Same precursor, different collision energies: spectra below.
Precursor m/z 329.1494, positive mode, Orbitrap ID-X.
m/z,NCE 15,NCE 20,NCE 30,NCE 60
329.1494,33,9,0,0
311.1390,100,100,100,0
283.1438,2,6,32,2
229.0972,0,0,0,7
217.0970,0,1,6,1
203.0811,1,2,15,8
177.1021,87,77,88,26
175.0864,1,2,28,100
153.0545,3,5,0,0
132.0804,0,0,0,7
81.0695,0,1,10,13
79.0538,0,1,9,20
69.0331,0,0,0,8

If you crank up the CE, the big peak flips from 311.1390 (C18H19N2O3+) to 175.0864 (C10H11N2O+).
Question: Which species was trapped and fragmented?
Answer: [M+H]+
Question: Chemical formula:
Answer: C18H20N2O4
Question: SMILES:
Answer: O=C(O)C1CC=CCC1C(=O)Nc1ccc(N2CCCC2=O)cc1
